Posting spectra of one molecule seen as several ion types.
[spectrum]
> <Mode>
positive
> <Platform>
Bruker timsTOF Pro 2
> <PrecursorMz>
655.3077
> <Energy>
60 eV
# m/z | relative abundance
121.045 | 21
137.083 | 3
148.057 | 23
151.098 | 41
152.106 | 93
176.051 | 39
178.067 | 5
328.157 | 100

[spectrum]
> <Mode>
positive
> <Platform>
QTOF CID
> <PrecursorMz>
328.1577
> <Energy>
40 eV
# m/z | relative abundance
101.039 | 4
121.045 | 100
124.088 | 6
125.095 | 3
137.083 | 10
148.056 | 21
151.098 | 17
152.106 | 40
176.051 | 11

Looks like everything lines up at 327.1502 from 655.3077 as [2M+H]+; 327.1504 from 328.1577 as [M+H]+ neutral.
formula	C17H18FN5O
fragments	from the [2M+H]+ precursor, 328.157 C17H19FN5O+; 178.067 C10H9FNO+; 176.051 C10H7FNO+; 151.098 C7H11N4+
smiles	C(c1coc(-c2ccc(F)cc2)n1)N1CCn2c(CC)nnc2C1
